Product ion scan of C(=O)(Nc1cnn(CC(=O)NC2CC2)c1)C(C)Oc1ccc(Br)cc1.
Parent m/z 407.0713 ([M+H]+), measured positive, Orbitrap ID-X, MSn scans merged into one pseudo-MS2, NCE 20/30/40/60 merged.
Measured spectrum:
- +++ (> 30 %): 68.0494 [C4H6N+] 70.0650 [C4H8N+] 95.0603 120.0568 [C8H8O+] 122.0711 [C6H8N3+] 123.0552 [C6H7N2O+] 150.0661 [C7H8N3O+] 198.9752 [C8H8BrO+] 322.0184 [C13H13BrN3O2+] 407.0707 [C17H20BrN4O3+]
- ++ (5–30 %): 76.0306 [C6H4+] 91.0541 [C7H7+] 151.0739 [C7H9N3O+] 170.9803 [C7H8Br+] 181.1083 [C8H13N4O+] 236.1267
